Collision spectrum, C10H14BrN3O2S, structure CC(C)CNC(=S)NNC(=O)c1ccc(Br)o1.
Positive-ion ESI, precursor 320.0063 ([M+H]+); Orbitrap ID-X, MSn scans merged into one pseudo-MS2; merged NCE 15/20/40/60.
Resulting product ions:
57.0697:9 59.0239:31 98.0473:5 104.9333:5 116.9333:4 118.9490:13 125.0344:3 131.9442:5 132.9283:5 146.9439:39 172.9233:5 204.9608:100
